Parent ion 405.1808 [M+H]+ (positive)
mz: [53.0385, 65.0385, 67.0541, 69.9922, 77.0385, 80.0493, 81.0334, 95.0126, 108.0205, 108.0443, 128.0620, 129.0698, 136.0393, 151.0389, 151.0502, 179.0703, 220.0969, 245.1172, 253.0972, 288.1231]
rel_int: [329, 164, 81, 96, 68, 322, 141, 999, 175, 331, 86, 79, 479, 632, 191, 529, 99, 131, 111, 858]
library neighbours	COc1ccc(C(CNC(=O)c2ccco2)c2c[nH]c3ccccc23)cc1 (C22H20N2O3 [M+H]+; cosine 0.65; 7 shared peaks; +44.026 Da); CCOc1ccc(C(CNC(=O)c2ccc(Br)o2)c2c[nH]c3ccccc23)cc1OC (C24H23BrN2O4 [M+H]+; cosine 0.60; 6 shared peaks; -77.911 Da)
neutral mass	404.1736
formula	C24H24N2O4
fragments	288.1231 C16H18NO4+; 253.0972 C15H13N2O2+; 136.0393 C7H6NO2+; 108.0443 C6H6NO+; 108.0205 C6H4O2+; 95.0126 C5H3O2+; 80.0493 C5H6N+; 53.0385 C4H5+
diagnostic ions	77.0385 = phenyl
groups	amide; methoxy; benzene ring; indole; furan
smiles	CCOc1ccc(C(CNC(=O)c2ccco2)c2c[nH]c3ccccc23)cc1OC
instrument	Orbitrap ID-X, MSn scans merged into one pseudo-MS2
collision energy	NCE 20/30/40/60 merged
